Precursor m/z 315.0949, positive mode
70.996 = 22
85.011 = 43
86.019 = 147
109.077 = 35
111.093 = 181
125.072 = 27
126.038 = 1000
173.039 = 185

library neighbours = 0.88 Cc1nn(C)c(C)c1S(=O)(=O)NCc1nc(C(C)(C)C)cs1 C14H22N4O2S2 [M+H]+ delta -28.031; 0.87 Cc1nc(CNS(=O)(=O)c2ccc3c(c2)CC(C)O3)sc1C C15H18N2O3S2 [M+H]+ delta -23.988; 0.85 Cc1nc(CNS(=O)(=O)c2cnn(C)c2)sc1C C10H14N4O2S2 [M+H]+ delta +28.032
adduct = [M+H]+
formula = C12H18N4O2S2
precursor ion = C12H19N4O2S2+
fragments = 173.039 C6H9N2O2S+, 126.038 C6H8NS+, 111.093 C6H11N2+, 109.077 C6H9N2+
smiles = n1c(C)c(S(=O)(=O)NCc2nc(C)c(C)s2)c(C)n1C
name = N-[(4,5-dimethyl-1,3-thiazol-2-yl)methyl]-1,3,5-trimethyl-1H-pyrazole-4-sulfonamide
instrument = Bruker timsTOF Pro 2
collision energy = 40 eV
ccs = 171.0
